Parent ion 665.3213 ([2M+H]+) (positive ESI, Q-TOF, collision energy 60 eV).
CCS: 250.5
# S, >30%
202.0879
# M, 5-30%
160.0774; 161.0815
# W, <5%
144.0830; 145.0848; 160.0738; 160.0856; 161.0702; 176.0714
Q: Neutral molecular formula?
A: C18H24N2O2S
Q: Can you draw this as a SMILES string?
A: CC(=O)N1CCCc2cc(C(=O)N3CCSC(C)C3C)ccc21
